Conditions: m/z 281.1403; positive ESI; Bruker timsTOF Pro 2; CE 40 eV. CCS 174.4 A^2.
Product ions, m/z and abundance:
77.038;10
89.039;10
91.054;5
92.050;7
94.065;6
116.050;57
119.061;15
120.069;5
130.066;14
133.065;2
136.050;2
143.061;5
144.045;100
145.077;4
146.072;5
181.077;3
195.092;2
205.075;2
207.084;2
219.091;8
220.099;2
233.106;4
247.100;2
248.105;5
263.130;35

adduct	[M+H]+
neutral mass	280.1324
precursor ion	C16H17N4O+
neutral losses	H2O (water) to 263.130
formula	C16H16N4O
groups	amide; nitrile; benzene ring; pyrazole
smiles	Cc1ccc(C(=O)Nc2[nH]nc(C3CC3)c2C)cc1C#N
